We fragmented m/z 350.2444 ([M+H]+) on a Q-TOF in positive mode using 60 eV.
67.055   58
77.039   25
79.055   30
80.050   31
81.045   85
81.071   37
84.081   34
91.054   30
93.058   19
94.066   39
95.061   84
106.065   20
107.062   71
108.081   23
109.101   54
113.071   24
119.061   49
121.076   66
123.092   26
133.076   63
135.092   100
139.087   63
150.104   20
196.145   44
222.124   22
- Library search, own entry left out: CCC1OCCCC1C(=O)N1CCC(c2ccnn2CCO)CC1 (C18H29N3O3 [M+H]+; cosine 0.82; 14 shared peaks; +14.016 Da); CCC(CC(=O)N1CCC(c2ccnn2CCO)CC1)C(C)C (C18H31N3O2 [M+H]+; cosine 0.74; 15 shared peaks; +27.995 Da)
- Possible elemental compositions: C19H31N3O3 (+1.7 ppm), C14H32ClN7O (+4.1 ppm), C12H28FN9O2 (+6.1 ppm), C14H29F2N7O (-8.7 ppm); 17 CHNOPSFCl formulas within 10 ppm
- Formula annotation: C19H31N3O3
- Anyone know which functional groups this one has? amide, alcohol, piperidine, pyrazole
- Elucidated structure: CC(C)C1OCCCC1C(=O)N1CCC(c2ccnn2CCO)CC1
